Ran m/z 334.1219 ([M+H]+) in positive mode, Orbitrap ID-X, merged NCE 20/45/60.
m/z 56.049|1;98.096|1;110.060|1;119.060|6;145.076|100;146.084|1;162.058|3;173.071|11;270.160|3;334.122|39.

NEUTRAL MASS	333.1147
FORMULA	C16H19N3O3S
PRECURSOR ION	C16H20N3O3S+
NEUTRAL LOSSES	O2S (sulfur dioxide) to 270.160
SMILES	Cc1cccn2cc(CC(=O)N3CC4CS(=O)(=O)CC4C3)nc12
